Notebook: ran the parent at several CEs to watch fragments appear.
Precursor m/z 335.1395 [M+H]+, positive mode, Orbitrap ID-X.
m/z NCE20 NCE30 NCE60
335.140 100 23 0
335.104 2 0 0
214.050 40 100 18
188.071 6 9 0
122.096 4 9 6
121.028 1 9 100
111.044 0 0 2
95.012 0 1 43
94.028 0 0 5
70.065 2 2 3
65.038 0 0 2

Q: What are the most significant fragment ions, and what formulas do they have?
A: 214.050 C12H8NO3+, 95.012 C5H3O2+
Q: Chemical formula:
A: C20H18N2O3
Q: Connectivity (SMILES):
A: Cc1cc(C)cc(NC(=O)c2ccc(NC(=O)c3ccco3)cc2)c1
